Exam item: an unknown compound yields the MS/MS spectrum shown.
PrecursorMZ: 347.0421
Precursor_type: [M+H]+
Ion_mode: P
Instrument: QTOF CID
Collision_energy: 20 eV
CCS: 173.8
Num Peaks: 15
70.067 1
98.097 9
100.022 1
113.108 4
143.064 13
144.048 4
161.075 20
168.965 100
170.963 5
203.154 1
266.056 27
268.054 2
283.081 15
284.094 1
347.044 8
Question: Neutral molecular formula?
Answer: C13H19BrN2O2S
Question: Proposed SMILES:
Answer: CC1CC(N)CCN1S(=O)(=O)Cc1ccc(Br)cc1
